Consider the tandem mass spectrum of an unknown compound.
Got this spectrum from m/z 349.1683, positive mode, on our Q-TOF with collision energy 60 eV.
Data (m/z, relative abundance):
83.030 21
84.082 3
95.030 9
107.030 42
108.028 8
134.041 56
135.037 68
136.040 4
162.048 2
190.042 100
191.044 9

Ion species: [M+H]+
Neutral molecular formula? C17H21FN4O3
Any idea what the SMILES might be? COCC1CN(C(=O)c2cnn(-c3ccc(F)cc3)n2)CC(C)(C)O1
Which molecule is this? 4-[2-(4-fluorophenyl)-2H-1,2,3-triazole-4-carbonyl]-6-(methoxymethyl)-2,2-dimethylmorpholine
